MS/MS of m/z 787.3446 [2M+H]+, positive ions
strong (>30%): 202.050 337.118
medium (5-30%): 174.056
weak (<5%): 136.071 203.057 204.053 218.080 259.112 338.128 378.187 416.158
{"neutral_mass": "393.1689", "formula": "C22H23N3O4", "fragments": "337.118 C19H17N2O4+, 218.080 C12H12NO3+, 202.050 C11H8NO3+, 174.056 C10H8NO2+", "smiles": "N1(c2cccc(OC)c2)CC(C(=O)Nc2ccc(C(=O)NC3CC3)cc2)CC1=O", "name": "N-[4-(cyclopropylcarbamoyl)phenyl]-1-(3-methoxyphenyl)-5-oxopyrrolidine-3-carboxamide", "instrument": "Bruker timsTOF Pro 2", "collision_energy": "60 eV", "ccs": "268.1"}
